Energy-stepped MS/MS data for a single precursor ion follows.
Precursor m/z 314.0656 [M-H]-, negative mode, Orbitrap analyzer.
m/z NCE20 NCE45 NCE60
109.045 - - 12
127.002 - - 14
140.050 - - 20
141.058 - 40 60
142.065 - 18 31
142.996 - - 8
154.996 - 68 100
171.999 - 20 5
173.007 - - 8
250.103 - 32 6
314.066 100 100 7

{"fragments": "171.999 C7H5FO2S-; 142.065 C10H8N-; 141.058 C10H7N-; 140.050 C10H6N-; 127.002 C6H4FS-; 109.045 C7H6F-", "formula": "C17H14FNO2S", "name": "4-fluoro-2-methyl-N-(1-naphthyl)benzenesulfonamide", "smiles": "c1(NS(=O)(=O)c2ccc(F)cc2C)cccc2ccccc12"}
